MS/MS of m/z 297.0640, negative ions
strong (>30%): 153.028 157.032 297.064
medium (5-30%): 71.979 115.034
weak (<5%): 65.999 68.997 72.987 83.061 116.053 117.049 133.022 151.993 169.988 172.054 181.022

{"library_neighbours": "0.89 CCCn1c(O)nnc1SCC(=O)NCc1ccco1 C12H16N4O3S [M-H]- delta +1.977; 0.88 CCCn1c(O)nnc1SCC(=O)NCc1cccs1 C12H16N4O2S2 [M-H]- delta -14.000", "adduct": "[M-H]-", "candidate_formulas": "C9H13F3N4O2S (+0.5 ppm), C16H17Cl2F (+7.2 ppm), C9H19ClN4OS2 (+8.0 ppm), C12H20Cl2O4 (-8.7 ppm); 51 CHNOPSFCl formulas within 10 ppm", "formula": "C9H13F3N4O2S", "precursor_ion": "C9H12F3N4O2S-", "fragments": "68.997 CF3-", "groups": "amide, thioether, trifluoromethyl", "smiles": "O=c1[nH]nc(SCC(=O)NCC(F)(F)F)n1CCC", "instrument": "Bruker timsTOF Pro 2", "collision_energy": "stepped 20/40/60 eV", "ccs": "161.4"}
